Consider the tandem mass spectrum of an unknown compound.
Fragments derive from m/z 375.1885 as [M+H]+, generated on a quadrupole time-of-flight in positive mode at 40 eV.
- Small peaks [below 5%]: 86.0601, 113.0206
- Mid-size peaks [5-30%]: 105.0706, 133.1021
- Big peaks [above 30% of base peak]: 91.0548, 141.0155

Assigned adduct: [M+H]+. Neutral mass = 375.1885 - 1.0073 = 374.1812 Da.
How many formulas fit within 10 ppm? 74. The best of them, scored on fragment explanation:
C16H22N8O3 -0.7 ppm, 100%
C21H24F2N2O2 +1.7 ppm, 100%
C15H26N4O7 +2.9 ppm, 100%
Fragments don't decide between C21H24F2N2O2 and C16H22N8O3 here. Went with C21H24F2N2O2 (+1.7 ppm, RDBE 10).
Taking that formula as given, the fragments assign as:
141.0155 C7H3F2O+, loss of C14H22N2O
91.0548 C7H7+, loss of C14H18F2N2O2; benzyl/tropylium
Annotation: CC(C)C(NC(=O)CCCNC(=O)c1ccc(F)cc1F)c1ccccc1, C21H24F2N2O2
